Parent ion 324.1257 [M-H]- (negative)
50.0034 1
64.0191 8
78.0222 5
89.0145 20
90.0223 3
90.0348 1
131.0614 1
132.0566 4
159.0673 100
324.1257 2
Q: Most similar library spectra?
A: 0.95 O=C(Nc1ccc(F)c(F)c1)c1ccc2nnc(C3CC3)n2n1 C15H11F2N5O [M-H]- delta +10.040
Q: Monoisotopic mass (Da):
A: 325.1339
Q: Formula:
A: C17H16FN5O
Q: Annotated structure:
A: O=C(NCCc1ccc(F)cc1)c1ccc2nnc(C3CC3)n2n1
Q: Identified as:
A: 3-cyclopropyl-N-[2-(4-fluorophenyl)ethyl]-[1,2,4]triazolo[4,3-b]pyridazine-6-carboxamide
Q: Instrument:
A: Orbitrap ID-X, MSn scans merged into one pseudo-MS2
Q: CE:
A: NCE 20/30/40/60 merged
